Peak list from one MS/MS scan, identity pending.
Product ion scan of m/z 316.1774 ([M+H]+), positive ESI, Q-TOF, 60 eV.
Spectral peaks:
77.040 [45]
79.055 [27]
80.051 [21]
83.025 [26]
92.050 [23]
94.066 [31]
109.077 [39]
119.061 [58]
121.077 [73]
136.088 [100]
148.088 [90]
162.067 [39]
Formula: C16H21N5O2
Smiles: Cc1noc(C2CC(O)C(CNc3ncnc4c3CCC4)C2)n1
